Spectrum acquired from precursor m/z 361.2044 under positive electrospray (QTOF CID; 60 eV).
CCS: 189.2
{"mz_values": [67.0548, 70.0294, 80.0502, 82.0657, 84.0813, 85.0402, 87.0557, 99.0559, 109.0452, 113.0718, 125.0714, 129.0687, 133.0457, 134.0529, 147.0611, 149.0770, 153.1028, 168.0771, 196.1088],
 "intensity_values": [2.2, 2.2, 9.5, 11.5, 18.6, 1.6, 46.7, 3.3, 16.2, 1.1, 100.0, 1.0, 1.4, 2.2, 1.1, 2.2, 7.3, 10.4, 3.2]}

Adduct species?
[M+H]+
Molecular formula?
C19H25FN4O2
Annotation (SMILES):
O=C(NC1CC(c2ccccc2F)C1)N1CCC(N2CCNC2=O)CC1
